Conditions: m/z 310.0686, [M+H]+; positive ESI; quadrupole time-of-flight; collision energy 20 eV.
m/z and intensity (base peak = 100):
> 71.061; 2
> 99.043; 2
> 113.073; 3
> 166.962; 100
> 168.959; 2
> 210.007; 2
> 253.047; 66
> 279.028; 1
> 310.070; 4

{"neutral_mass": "309.0606", "candidate_formulas": "C13H15N3O2S2 (+2.4 ppm), C6H15F3N5O2PS (-7.4 ppm), C15H16ClNO2S (+7.4 ppm); 65 CHNOPSFCl formulas within 10 ppm", "formula": "C13H15N3O2S2", "smiles": "C1CN(C(=O)NC)CCN1C(=O)c1cc2sccc2s1", "name": "N-methyl-4-{thieno[3,2-b]thiophene-2-carbonyl}piperazine-1-carboxamide"}
